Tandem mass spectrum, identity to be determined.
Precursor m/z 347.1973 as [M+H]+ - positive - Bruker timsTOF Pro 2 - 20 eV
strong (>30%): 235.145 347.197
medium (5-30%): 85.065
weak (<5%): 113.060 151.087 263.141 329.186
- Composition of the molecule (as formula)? C19H26N2O4
- Structure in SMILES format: CC(C)(C)C(=O)N1CCOc2ccc(NC(=O)C3CCOCC3)cc21
